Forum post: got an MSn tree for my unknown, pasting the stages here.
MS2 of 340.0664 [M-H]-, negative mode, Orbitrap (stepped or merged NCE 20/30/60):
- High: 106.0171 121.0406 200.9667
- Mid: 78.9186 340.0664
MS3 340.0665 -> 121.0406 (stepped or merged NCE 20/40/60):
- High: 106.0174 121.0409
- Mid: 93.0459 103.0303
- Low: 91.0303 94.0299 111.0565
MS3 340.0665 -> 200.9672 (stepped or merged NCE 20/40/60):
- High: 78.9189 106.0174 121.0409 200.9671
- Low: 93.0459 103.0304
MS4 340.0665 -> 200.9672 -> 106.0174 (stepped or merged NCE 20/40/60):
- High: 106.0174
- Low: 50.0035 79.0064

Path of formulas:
C14H19BrN3O2- -(C8H14BrNO)-> C6H5N2O-
C14H19BrN3O2- -(C8H13NO)-> C6H6BrN2O-
- What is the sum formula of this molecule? C14H20BrN3O2
- Putative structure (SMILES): CC(C)C1(CNC(=O)Nc2cc(=O)n(C)cc2Br)CC1
